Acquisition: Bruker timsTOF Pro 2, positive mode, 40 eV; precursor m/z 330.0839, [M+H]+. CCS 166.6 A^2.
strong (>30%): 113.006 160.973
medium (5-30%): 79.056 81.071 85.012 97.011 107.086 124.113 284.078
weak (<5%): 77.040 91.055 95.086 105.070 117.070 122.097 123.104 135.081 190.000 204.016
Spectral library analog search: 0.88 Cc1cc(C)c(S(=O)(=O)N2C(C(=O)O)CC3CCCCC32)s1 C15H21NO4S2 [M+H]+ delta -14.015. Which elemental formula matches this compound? C14H19NO4S2. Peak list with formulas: 160.973 C5H5O2S2+; 97.011 C5H5S+; 81.071 C6H9+. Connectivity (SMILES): Cc1csc(S(=O)(=O)N2C(C(=O)O)CC3CCCCC32)c1. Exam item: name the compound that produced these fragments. 1-[(4-methylthiophen-2-yl)sulfonyl]-octahydro-1H-indole-2-carboxylic acid.
